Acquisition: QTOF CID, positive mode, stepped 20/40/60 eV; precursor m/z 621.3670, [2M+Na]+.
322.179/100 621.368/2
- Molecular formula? C19H25NO2
